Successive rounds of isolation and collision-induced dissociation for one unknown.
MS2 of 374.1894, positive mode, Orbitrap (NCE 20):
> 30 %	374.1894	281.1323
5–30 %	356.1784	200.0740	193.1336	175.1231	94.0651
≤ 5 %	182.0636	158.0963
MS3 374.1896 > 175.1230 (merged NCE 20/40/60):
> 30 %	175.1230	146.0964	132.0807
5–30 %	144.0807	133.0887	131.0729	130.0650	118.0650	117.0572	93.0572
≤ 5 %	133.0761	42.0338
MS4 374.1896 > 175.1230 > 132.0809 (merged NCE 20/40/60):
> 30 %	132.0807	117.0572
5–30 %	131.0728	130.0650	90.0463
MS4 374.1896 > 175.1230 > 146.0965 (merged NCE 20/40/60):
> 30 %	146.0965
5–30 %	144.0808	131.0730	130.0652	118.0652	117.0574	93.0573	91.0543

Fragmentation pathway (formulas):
C20H28N3O2S+ -(C9H13NO2S)-> C11H15N2+ -(C2H5N)-> C9H10N+
C20H28N3O2S+ -(C9H13NO2S)-> C11H15N2+ -(CH3N)-> C10H12N+
adduct	[M+H]+
formula	C20H27N3O2S
smiles	c1(C)sc(CC(=O)N2CCC(O)(Cc3ccncc3)CC2)nc1C(C)C
